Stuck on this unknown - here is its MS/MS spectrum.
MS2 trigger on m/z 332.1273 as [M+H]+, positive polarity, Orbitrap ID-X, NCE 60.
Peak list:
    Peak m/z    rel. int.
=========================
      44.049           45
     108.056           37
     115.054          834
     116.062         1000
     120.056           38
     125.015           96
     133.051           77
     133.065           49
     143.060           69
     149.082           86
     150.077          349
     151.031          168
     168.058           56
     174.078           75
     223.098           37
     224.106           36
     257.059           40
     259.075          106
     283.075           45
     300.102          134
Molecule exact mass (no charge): 331.1200. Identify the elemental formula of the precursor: C16H19ClN5O+. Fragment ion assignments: 300.102 C15H15ClN5+; 151.031 C9H8Cl+; 150.077 C6H8N5+; 116.062 C9H8+; 115.054 C9H7+. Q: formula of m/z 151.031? C9H8Cl+. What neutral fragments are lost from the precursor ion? CH4O (methanol) to 300.102. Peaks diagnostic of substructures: 125.015 = chlorobenzyl. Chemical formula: C16H18ClN5O. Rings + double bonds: 10. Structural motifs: methoxy, benzene ring, pyrazole, pyrimidine, aryl chloride. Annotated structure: COC(C)(CNc1ncnc2c1cnn2C)c1cccc(Cl)c1.
